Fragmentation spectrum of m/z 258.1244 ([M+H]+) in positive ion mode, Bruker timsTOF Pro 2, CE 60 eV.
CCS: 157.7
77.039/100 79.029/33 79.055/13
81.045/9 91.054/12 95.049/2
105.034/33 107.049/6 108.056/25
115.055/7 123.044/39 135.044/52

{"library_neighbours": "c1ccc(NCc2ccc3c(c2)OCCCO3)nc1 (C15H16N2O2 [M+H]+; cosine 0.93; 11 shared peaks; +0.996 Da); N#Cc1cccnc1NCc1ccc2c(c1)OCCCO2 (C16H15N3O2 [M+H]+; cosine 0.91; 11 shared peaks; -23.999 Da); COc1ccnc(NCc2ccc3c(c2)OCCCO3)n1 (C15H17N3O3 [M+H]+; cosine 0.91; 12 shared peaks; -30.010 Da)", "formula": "C14H15N3O2", "diagnostic_ions": "107.049 = hydroxybenzyl, 91.054 = benzyl/tropylium, 77.039 = phenyl", "name": "N-[(3,4-dihydro-2H-1,5-benzodioxepin-7-yl)methyl]pyrimidin-2-amine", "smiles": "c1cnc(NCc2ccc3c(c2)OCCCO3)nc1"}
